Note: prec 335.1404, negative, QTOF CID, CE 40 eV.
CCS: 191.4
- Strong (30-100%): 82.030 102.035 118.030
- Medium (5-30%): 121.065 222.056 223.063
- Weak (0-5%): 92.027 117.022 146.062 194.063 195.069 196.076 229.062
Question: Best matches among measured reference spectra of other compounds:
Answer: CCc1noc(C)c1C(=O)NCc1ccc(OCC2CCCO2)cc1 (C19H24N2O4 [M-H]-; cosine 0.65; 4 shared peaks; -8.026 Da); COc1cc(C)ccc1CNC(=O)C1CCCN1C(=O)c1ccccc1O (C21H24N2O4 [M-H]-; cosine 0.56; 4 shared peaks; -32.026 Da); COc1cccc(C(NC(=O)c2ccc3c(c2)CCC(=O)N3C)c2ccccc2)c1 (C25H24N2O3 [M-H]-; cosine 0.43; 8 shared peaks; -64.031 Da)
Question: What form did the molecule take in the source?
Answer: [M-H]-
Question: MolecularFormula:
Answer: C20H20N2O3
Question: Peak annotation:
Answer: 223.063 C14H9NO2-; 222.056 C14H8NO2-; 196.076 C13H10NO-; 146.062 C9H8NO-; 121.065 C8H9O-; 102.035 C7H4N-; 82.030 C4H4NO-
Question: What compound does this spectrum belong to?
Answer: N-[(4-ethoxyphenyl)(phenyl)methyl]-4-methyl-1,3-oxazole-5-carboxamide
Question: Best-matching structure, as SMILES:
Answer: N(C(=O)c1ocnc1C)C(c1ccccc1)c1ccc(OCC)cc1
